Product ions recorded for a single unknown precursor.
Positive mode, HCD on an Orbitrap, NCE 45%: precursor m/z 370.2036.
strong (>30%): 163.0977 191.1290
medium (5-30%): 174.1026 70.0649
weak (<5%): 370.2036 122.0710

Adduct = [M+H]+
Neutral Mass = 369.1965
Precursor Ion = C20H25FN5O+
Diagnostic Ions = 70.0649 = pyrrolinium (proline/pyrrolidine immonium)
Formula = C20H24FN5O
Rdbe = 11
Groups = amide; primary amine; aniline nitrogen; benzene ring; pyrrolidine; pyrimidine; aryl fluoride
Smiles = Cc1nc(C(=O)N2CCCc3cc(F)ccc32)nc(N2CCC(N)C2)c1C
